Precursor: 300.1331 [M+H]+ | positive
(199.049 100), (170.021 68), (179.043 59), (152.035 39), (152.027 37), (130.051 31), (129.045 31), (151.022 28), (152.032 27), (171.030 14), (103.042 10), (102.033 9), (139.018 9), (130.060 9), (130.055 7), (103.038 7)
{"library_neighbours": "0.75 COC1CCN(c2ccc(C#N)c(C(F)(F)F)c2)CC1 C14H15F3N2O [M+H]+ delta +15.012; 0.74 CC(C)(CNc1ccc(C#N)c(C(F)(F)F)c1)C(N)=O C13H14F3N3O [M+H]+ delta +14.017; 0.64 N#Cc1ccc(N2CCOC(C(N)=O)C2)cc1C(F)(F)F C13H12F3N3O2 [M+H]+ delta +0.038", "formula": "C14H16F3N3O", "fragments": "199.049 C9H6F3N2+; 171.030 C8H4F3N+; 170.021 C8H3F3N+; 129.045 C8H5N2+; 103.042 C7H5N+; 102.033 C7H4N+", "smiles": "CC(C)(C)NC(=O)CNc1ccc(C#N)c(C(F)(F)F)c1", "name": "N-tert-butyl-2-{[4-cyano-3-(trifluoromethyl)phenyl]amino}acetamide", "instrument": "Bruker timsTOF Pro 2", "collision_energy": "60 eV", "ccs": "172.4"}
